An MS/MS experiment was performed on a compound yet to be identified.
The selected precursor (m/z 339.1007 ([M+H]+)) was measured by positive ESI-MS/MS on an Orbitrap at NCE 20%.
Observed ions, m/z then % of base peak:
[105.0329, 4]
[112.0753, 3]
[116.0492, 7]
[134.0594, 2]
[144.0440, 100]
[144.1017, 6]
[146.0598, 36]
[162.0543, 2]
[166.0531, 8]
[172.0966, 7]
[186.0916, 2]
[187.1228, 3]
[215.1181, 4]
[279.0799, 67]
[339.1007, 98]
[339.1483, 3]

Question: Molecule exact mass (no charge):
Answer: 338.0936
Question: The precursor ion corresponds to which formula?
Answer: C15H19N2O5S+
Question: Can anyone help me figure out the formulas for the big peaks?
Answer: 279.0799 C13H15N2O3S+, 166.0531 C5H12NO3S+, 146.0598 C9H8NO+, 144.0440 C9H6NO+, 116.0492 C8H6N+
Question: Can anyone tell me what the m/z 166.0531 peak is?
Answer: C5H12NO3S+
Question: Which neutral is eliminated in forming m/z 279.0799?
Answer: C2H4O2
Question: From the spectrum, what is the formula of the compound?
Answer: C15H18N2O5S
Question: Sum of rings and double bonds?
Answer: 8
Question: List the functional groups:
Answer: ester; methoxy; sulfonamide; benzene ring
Question: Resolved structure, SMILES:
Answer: o1c(S(=O)(=O)NC(C(=O)OC)C(C)C)cnc1-c1ccccc1
